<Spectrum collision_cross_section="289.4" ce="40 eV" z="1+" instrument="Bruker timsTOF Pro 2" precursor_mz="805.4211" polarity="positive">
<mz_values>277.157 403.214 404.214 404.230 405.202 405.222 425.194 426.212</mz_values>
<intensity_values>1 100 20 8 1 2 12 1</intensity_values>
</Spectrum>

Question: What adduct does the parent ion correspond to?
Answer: [2M+H]+
Question: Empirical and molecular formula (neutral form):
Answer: C21H27FN4O3
Question: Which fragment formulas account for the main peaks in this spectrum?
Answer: 403.214 C21H28FN4O3+
